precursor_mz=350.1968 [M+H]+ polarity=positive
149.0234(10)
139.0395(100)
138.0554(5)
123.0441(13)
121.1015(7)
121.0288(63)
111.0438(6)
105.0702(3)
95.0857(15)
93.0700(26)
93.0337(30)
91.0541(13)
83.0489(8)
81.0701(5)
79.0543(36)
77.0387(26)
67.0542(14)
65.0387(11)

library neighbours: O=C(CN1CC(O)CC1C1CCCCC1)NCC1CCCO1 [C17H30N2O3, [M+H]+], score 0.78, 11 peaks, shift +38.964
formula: C19H27NO5
fragments: 139.0395 C7H7O3+, 121.0288 C7H5O2+, 95.0857 C7H11+, 93.0700 C7H9+, 93.0337 C6H5O+, 79.0543 C6H7+, 77.0387 C6H5+, 67.0542 C5H7+
smiles: CCOC1CC(NC(=O)c2c(C)coc2CC(=O)O)C12CCCCC2
instrument: Bruker timsTOF Pro 2
collision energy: 60 eV
ccs: 181.7
